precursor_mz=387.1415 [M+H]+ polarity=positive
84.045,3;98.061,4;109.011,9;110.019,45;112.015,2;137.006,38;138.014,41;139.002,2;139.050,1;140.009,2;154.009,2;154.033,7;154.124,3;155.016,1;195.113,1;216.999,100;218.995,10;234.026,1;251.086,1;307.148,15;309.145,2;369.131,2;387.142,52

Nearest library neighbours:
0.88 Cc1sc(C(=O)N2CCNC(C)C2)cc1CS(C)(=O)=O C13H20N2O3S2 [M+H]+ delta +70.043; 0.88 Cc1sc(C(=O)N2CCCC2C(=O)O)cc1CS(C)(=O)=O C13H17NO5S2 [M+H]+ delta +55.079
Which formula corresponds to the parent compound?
C17H26N2O4S2
Which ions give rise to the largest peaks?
307.148 C16H23N2O2S+; 216.999 C8H9O3S2+; 154.033 C7H8NOS+; 138.014 C7H6OS+; 137.006 C7H5OS+; 110.019 C6H6S+; 109.011 C6H5S+; 98.061 C5H8NO+
Proper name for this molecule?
N-[(2S,3R)-2-tert-butyl-6-oxopiperidin-3-yl]-4-(methanesulfonylmethyl)-5-methylthiophene-2-carboxamide
Report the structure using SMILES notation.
Cc1sc(C(=O)NC2CCC(=O)NC2C(C)(C)C)cc1CS(C)(=O)=O
MS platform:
Bruker timsTOF Pro 2
CE:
stepped 20/40/60 eV
Collision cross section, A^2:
185.8
